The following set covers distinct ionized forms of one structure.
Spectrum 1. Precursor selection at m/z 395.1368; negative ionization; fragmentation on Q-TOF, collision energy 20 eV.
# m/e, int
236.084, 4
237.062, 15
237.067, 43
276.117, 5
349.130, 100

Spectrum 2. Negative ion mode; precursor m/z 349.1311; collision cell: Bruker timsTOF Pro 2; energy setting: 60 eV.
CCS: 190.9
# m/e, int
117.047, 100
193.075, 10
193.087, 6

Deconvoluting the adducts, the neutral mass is 350.1386 from 395.1368 as [M+HCOO]-, 350.1384 from 349.1311 as [M-H]-.
From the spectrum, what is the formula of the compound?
C19H18N4O3
Major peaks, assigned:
from the [M+HCOO]- precursor, 349.130 C19H17N4O3-; 236.084 C14H10N3O-
Best-matching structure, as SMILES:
NC(=O)C1COCCN1C(=O)c1ccc(-n2cnc3ccccc32)cc1
Name:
4-[4-(1H-1,3-benzodiazol-1-yl)benzoyl]morpholine-3-carboxamide
